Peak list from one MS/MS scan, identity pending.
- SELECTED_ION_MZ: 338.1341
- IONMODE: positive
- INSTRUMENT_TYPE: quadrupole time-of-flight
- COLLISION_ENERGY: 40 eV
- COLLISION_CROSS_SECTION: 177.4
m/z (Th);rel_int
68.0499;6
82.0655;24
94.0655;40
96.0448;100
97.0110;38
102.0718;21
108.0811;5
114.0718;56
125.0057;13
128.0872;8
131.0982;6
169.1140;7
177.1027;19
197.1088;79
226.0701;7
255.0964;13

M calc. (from [M+H]+): 338.1341 - 1.0073 = 337.1268 Da
Mass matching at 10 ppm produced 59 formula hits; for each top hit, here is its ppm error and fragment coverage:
C13H21F2N3O3S -1.0 ppm, 100%
C16H20FN3O2S +2.4 ppm, 100%
C9H17F2N9OS +6.9 ppm, 100%
C16H20FN3O2S and C13H21F2N3O3S tie on the fragments. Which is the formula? C16H20FN3O2S (+2.4 ppm, RDBE 8).
What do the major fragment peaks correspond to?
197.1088 C10H14FN2O+, loss of C6H7NOS
114.0718 C6H9FN+, loss of C10H12N2O2S
102.0718 C5H9FN+, loss of C11H12N2O2S
97.0110 C5H5S+, loss of C11H16FN3O2
96.0448 C5H6NO+, loss of C11H15FN2OS
94.0655 C6H8N+, loss of C10H13FN2O2S
82.0655 C5H8N+, loss of C11H13FN2O2S
Give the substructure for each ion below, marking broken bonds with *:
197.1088 *CC1CC(F)CN1Cc1cc(C)no1
114.0718 *CC1CC(F)CN1C*
97.0110 *Cc1cccs1
96.0448 *Cc1cc(C)no1
Identified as Cc1cc(CN2CC(F)CC2CNC(=O)Cc2cccs2)on1 (molecular formula C16H20FN3O2S).
